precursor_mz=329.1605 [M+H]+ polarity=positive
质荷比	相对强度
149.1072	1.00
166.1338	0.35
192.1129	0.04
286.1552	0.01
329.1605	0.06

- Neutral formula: C17H20N4O3
- Notes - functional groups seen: urea, benzene ring, pyrazole
- Report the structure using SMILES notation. Cn1nc(CNC(=O)Nc2ccc3c(c2)OCO3)c2c1CCCC2
- MS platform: Orbitrap ID-X
- Collision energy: NCE 20%
